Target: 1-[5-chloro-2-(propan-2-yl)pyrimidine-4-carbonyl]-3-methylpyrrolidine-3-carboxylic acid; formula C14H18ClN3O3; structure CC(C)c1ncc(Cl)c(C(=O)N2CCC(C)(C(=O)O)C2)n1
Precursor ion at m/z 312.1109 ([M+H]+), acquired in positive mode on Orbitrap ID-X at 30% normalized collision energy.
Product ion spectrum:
ion 82.0650: 4 "C5H8N+"
ion 83.0729: 4 "C5H9N+"
ion 112.9900: 3 "C4H2ClN2+"
ion 155.0370: 48 "C7H8ClN2+"
ion 201.0426: 13
ion 214.0977: 4 "C12H12N3O+"
ion 266.1055: 100 "C13H17ClN3O+"
ion 312.1114: 7 "C14H19ClN3O3+"
